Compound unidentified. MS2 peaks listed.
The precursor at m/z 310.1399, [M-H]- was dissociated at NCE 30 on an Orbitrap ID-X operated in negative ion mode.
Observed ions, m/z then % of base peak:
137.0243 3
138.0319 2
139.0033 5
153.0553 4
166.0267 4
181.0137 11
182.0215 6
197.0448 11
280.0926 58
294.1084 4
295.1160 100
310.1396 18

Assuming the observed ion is [M-H]-, M is 310.1399 + 1.0073 = 311.1472 Da.
Accurate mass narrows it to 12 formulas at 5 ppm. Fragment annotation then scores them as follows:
C12H23F2N3O2S -2.3 ppm, 96%
C14H21N3O5 -3.0 ppm, 99%
C10H17F4N7 -3.1 ppm, 89%
C20H19F2N -4.4 ppm, 78%
Fragment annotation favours C14H21N3O5, with a -3.0 ppm error and RDBE of 6.
Major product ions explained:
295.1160 C13H17N3O5-, loss of a methyl radical (CH3)
294.1084 C13H16N3O5-, loss of CH4
280.0926 C12H14N3O5-, loss of C2H6
197.0448 C9H9O5-, loss of C5H11N3
181.0137 C8H5O5-, loss of C6H15N3
153.0553 C8H9O3-, loss of C6H11N3O2
These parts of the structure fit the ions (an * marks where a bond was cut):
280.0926 *Oc1cc(C(=O)OCCCCN=C(N)N)cc(O*)c1O
197.0448 *OC(=O)c1cc(OC)c(O)c(OC)c1
153.0553 *c1cc(OC)c(O)c(OC)c1
Compound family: Benzoic acids and derivatives
Which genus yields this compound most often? Leonurus
Our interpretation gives Leonurine (C14H21N3O5): COc1cc(C(=O)OCCCCN=C(N)N)cc(OC)c1O
